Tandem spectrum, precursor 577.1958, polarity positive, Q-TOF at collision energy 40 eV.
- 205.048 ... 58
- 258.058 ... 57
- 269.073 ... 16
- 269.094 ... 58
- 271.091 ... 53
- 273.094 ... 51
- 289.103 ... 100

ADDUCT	[2M+H]+
FORMULA	C12H17FN2O3S
PRECURSOR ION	C24H35F2N4O6S2+
FRAGMENTS	271.091 C12H16FN2O2S+
SMILES	CNS(=O)(=O)c1ccc(NC2CCCC2O)c(F)c1
